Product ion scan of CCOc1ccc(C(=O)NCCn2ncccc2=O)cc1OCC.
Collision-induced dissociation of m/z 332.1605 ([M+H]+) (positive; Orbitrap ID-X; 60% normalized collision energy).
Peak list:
MZ|Abundance|Ion
81.0333|0.030|
109.0283|0.024|
127.0388|0.033|
137.0232|1.000|
165.0546|0.619|C9H9O3+
193.0859|0.086|C11H13O3+
